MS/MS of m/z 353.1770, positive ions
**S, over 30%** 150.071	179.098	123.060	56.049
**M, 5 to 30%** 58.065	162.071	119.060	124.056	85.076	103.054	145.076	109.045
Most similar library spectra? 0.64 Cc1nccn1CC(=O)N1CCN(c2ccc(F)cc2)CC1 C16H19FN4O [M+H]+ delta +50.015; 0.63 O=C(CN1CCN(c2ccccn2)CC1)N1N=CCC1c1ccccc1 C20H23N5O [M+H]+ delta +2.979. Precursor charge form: [M+H]+. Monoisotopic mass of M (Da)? 352.1699. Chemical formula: C20H21FN4O. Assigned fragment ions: 179.098 C10H12FN2+; 150.071 C9H9FN+; 123.060 C8H8F+; 58.065 C3H8N+; 56.049 C3H6N+. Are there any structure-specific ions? 109.045 = fluorobenzyl. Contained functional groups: amide, secondary amine, benzene ring, piperazine, imidazole, aryl fluoride. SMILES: C1CN(C(=O)C(C)n2cnc3ccccc32)CC(c2cccc(F)c2)N1. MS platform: Orbitrap ID-X. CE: 60% (normalized).
